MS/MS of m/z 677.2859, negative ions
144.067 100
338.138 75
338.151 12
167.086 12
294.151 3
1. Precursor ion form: [2M-H]-
2. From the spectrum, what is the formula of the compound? C20H21NO4
3. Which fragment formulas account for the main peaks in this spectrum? 338.138 C20H20NO4-; 167.086 C13H11-; 144.067 C6H10NO3-
4. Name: 2-[4-(2-{[1,1'-biphenyl]-4-yl}acetyl)morpholin-2-yl]acetic acid
5. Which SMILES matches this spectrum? c1cccc(-c2ccc(CC(=O)N3CCOC(CC(=O)O)C3)cc2)c1
6. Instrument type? Bruker timsTOF Pro 2
7. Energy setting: 40 eV
8. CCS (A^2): 253.7
